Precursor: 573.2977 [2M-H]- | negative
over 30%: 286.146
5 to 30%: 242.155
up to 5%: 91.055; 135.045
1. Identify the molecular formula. C17H21NO3
2. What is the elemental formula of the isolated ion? C34H41N2O6-
3. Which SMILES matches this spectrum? O=C(Cc1cccc(C(=O)O)c1)NCC12CCC(CC1)C2
4. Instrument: Bruker timsTOF Pro 2
5. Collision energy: 20/40/60 eV combined
6. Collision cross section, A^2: 237.8
